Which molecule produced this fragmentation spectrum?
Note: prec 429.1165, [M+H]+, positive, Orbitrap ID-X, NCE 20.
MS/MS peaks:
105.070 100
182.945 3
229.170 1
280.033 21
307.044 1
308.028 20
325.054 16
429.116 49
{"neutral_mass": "428.1099", "formula": "C22H25BrN2O2", "rdbe": "11", "groups": "amide; benzene ring; piperidine; aryl bromide", "smiles": "Cc1ccc(CNC(=O)C2(C)CCCN(C(=O)c3cccc(Br)c3)C2)cc1", "name": "1-(3-bromobenzoyl)-3-methyl-N-[(4-methylphenyl)methyl]piperidine-3-carboxamide"}
